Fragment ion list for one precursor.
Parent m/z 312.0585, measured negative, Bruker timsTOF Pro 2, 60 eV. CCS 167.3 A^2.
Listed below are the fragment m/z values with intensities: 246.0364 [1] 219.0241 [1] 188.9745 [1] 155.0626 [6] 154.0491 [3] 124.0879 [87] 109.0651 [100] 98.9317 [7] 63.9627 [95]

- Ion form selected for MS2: [M-H]-
- Determine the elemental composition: C13H16ClN3O2S
- SMILES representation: Cc1ccc(S(=O)(=O)Nc2c(C)c(C)nn2C)c(Cl)c1
